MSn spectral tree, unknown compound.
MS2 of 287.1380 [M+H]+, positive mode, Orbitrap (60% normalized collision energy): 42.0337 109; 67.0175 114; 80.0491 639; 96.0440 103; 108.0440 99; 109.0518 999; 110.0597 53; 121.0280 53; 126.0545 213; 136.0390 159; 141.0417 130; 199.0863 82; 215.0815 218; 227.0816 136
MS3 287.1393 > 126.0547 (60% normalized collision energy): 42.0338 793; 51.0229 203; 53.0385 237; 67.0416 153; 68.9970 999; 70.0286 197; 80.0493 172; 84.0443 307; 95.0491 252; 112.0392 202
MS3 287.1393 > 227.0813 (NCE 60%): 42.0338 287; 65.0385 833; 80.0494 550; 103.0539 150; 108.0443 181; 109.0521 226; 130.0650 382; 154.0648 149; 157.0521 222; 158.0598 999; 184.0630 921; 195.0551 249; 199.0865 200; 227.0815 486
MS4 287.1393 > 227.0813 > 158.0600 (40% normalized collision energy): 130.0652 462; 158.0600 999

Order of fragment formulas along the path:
C16H19N2O3+ -(C3H8O)-> C13H11N2O2+ -(C3H3NO)-> C10H8NO+
FORMULA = C16H18N2O3
SMILES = CC(C)Oc1ccccc1NC(=O)c1ccn(C)c(=O)c1
